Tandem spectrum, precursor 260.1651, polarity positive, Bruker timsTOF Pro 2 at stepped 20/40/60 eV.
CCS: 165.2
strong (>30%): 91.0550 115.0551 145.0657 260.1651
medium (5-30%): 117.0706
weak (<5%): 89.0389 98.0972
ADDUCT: [M+H]+
FRAGMENTS: 145.0657 C10H9O+, 117.0706 C9H9+, 115.0551 C9H7+, 91.0550 C7H7+
DIAGNOSTIC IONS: 91.0550 = benzyl/tropylium
FORMULA: C16H21NO2
NAME: [1-(3-cyclopropylbenzoyl)piperidin-4-yl]methanol
SMILES: O=C(c1cccc(C2CC2)c1)N1CCC(CO)CC1
